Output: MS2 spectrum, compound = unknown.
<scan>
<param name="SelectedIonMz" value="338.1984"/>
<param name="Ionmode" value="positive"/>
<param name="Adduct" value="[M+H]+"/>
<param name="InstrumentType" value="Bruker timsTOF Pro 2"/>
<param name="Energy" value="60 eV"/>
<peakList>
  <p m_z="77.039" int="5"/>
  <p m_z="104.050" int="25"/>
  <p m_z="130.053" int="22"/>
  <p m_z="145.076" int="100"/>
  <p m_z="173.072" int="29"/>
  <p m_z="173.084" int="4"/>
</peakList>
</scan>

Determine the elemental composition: C19H23N5O. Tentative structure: n1c(C)n(C)c2ccc(C(=O)N3CCCC(c4cc(C)[nH]n4)C3)cc12.
